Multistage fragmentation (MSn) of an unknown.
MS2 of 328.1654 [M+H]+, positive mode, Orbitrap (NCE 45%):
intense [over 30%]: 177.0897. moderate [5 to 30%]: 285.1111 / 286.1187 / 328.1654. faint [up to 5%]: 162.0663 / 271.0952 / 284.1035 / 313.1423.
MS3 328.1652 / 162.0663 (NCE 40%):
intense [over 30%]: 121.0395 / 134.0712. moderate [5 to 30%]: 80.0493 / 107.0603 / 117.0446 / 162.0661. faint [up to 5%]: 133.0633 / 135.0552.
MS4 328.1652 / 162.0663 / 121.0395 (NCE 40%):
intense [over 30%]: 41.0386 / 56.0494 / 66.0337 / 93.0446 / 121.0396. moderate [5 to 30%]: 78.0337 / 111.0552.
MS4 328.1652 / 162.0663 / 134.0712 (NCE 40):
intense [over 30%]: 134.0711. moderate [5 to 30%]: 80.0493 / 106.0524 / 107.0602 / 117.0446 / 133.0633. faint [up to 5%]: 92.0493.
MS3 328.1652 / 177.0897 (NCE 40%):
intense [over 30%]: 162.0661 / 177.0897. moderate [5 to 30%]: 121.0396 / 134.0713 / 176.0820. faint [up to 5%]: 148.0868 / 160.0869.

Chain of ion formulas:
C18H22N3O3+, minus C10H14O2 gives C8H8N3O+, minus C2H3N gives C6H5N2O+
C18H22N3O3+, minus C10H14O2 gives C8H8N3O+, minus CO gives C7H8N3+
C18H22N3O3+, minus C9H11O2 gives C9H11N3O+
Formula: C18H21N3O3
Smiles: CCCOc1cccc(Oc2cc3c(cc2N)n(C)c(=O)n3C)c1
